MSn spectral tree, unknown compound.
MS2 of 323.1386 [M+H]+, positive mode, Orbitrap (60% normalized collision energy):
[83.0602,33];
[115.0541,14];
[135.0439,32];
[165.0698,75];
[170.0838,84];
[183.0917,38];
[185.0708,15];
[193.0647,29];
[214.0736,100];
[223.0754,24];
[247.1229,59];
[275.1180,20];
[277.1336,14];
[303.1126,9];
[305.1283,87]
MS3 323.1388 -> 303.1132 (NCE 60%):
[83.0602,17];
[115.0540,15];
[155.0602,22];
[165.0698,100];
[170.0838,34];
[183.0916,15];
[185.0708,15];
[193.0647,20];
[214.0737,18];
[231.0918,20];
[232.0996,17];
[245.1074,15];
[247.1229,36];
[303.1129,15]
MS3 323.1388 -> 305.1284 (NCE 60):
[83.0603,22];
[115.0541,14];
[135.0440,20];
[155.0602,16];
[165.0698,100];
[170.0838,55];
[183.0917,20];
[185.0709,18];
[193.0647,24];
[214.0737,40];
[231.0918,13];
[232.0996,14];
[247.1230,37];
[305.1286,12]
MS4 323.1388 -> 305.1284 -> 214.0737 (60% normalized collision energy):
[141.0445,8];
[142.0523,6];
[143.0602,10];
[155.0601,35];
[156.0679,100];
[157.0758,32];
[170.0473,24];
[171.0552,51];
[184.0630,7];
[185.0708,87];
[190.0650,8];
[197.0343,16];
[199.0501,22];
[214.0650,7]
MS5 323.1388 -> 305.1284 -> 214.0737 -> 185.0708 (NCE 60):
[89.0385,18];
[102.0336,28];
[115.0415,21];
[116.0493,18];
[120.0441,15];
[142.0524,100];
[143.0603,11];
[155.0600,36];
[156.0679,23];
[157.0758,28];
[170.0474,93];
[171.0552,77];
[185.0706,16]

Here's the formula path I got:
C19H19N2O3+ -(H4O)-> C19H15N2O2+
C19H19N2O3+ -(H2O)-> C19H17N2O2+ -(C7H7)-> C12H10N2O2+ -(CHO)-> C11H9N2O+
- What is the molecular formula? C19H18N2O3
- Can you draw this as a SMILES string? Cn1ccnc1CC(O)(c1ccccc1)c1ccc2c(c1)OCO2
